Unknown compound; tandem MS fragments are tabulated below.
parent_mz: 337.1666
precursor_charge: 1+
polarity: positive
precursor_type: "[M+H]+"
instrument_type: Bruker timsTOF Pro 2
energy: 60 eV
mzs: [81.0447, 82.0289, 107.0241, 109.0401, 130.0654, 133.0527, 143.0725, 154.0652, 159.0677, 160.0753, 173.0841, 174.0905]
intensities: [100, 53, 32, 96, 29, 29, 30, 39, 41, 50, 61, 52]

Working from [M+H]+: M = 337.1666 - 1.0073 = 336.1593 Da.
Taking C19H20N4O2 from the 44 candidates at 10 ppm (+2.1 ppm error, RDBE 12).
Consistent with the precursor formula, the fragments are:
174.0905 C11H12NO+, loss of C8H9N3O
160.0753 C10H10NO+, loss of C9H11N3O
154.0652 C11H8N+, loss of C8H13N3O2
109.0401 C5H5N2O+, loss of C14H16N2O
107.0241 C5H3N2O+, loss of C14H18N2O
82.0289 C4H4NO+, loss of C15H17N3O
81.0447 C4H5N2+, loss of C15H16N2O2
Output: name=5-methoxy-3-[1-(pyridazine-4-carbonyl)piperidin-4-yl]-1H-indole; formula=C19H20N4O2; smiles=COc1ccc2[nH]cc(C3CCN(C(=O)c4ccnnc4)CC3)c2c1
